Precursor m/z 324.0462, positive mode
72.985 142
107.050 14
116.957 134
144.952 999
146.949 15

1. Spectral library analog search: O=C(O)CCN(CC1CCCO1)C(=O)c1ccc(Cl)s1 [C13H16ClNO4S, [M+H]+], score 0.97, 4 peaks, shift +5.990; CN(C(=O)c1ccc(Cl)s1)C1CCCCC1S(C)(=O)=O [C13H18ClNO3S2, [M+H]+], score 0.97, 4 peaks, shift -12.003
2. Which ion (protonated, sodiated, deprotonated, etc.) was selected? [M+H]+
3. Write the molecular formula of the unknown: C15H14ClNO3S
4. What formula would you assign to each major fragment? 144.952 C5H2ClOS+; 116.957 C4H2ClS+
5. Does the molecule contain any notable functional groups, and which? carboxylic acid; amide; benzene ring; thiophene; aryl chloride
6. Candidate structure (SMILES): CC(C)(C(=O)O)c1ccc(NC(=O)c2ccc(Cl)s2)cc1
7. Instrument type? Bruker timsTOF Pro 2
8. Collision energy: 60 eV
9. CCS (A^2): 179.4
